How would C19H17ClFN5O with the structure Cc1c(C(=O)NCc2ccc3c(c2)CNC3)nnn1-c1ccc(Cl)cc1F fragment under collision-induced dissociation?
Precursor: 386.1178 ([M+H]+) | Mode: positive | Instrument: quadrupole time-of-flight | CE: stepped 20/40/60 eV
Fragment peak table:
tall: 132.0814 / 117.0578
medium: 131.0735 / 182.0172 / 105.0702 [C8H9+] / 386.1177 [C19H18ClFN5O+]
short: 210.0121 / 115.0548 [C9H7+]
Collision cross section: 212.2
